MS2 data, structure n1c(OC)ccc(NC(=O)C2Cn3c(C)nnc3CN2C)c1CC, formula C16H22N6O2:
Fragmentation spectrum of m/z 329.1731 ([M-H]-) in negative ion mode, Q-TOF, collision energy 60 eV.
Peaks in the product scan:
- abundant [above 30% of base peak]: 95.049,163.051
- less abundant [5-30%]: 107.036,108.045,108.055,120.046,121.055,122.058,123.065,131.040,135.054,136.063,143.048,148.027,149.071,189.067
